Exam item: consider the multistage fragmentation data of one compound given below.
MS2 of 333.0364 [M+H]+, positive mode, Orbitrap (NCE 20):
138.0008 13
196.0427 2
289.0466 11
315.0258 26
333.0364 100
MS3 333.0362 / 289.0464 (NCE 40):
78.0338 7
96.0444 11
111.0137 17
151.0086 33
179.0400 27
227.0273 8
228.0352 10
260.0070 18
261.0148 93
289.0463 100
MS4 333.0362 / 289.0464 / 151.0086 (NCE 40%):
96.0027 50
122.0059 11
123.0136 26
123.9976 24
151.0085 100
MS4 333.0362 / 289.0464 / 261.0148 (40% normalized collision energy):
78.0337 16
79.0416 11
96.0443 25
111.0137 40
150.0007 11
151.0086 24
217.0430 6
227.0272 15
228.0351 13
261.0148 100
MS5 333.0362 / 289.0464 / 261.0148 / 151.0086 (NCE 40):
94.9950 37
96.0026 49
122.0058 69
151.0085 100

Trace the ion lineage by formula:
C15H13N2O3S2+, minus CO2 gives C14H13N2OS2+, minus C7H8NS gives C7H5NOS+
C15H13N2O3S2+, minus CO2 gives C14H13N2OS2+, minus C2H4 gives C12H9N2OS2+, minus C5H4NS gives C7H5NOS+
Question: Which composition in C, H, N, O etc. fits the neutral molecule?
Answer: C15H12N2O3S2
Question: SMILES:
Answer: CCOc1ccc2nc(Sc3ncccc3C(=O)O)sc2c1
